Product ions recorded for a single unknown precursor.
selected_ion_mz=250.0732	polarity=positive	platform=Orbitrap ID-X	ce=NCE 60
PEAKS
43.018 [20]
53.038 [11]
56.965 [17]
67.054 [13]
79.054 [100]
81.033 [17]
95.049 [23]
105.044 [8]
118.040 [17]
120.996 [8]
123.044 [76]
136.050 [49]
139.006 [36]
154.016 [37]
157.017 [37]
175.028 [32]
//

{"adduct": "[M+H-H2O]+", "formula": "C12H14ClN3O2", "smiles": "OCC1CC(n2ccc3c(Cl)ncnc32)CC1O"}
